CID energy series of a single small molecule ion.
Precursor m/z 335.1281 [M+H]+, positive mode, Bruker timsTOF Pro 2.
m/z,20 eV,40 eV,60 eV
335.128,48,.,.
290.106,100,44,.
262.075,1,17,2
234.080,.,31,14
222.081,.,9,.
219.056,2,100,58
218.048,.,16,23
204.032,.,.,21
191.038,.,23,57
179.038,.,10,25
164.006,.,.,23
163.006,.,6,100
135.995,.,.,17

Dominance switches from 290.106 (C15H17ClN3O+) to 163.006 (C8H4ClN2+) across the collision energy range.
Top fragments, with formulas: 290.106 C15H17ClN3O+; 262.075 C13H13ClN3O+; 234.080 C12H13ClN3+; 218.048 C11H9ClN3+; 204.032 C10H7ClN3+; 191.038 C10H8ClN2+; 179.038 C9H8ClN2+; 163.006 C8H4ClN2+. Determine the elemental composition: C16H19ClN4O2. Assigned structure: N#Cc1ccc(N2CCN(C3(C(N)=O)CCOC3)CC2)cc1Cl.
